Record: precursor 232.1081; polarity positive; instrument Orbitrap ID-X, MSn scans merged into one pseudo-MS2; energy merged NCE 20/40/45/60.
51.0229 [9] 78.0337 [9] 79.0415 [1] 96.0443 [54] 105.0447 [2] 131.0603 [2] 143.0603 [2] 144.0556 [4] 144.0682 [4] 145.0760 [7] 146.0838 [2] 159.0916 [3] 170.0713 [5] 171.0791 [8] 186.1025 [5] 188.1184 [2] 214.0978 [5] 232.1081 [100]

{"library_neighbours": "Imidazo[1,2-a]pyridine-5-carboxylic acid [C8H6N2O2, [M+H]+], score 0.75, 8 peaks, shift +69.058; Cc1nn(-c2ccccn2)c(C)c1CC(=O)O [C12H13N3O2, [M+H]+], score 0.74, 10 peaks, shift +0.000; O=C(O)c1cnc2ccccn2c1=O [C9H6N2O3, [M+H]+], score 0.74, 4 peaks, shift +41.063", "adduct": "[M+H]+", "formula": "C12H13N3O2", "fragments": "214.0978 C12H12N3O+; 171.0791 C10H9N3+; 78.0337 C5H4N+", "smiles": "n1c(C(=O)O)cc(C(C)C)n1-c1ccccn1"}
